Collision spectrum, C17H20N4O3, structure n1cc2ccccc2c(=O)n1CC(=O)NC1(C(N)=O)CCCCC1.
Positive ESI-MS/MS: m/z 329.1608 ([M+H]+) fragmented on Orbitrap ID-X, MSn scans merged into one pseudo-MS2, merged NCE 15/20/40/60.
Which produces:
{312.135, 5} = C17H18N3O3+
{284.140, 6} = C16H18N3O2+
{187.050, 58} = C10H7N2O2+
{159.055, 100} = C9H7N2O+
{132.044, 36} = C8H6NO+
{130.040, 2}
{130.029, 3} = C8H4NO+
{129.045, 2} = C8H5N2+
{104.049, 25} = C7H6N+
{104.026, 4}
{103.042, 3}
{98.096, 7} = C6H12N+
{95.049, 10} = C6H7O+
{77.039, 11} = C6H5+
{51.023, 4}
